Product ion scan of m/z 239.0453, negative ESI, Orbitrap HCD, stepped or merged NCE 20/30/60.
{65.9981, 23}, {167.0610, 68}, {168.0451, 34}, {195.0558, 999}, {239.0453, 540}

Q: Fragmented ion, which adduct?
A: [M-H]-
Q: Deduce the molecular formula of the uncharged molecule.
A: C13H8N2O3
Q: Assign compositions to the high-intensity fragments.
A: 195.0558 C12H7N2O-, 167.0610 C11H7N2-
Q: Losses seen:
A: CO2 (carbon dioxide) to 195.0558
Q: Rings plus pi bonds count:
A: 11
Q: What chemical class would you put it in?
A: Phenanthrolines
Q: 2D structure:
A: O=C(O)c1c[nH]c2c(ccc3cccnc32)c1=O
Q: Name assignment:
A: 1,4-DPCA
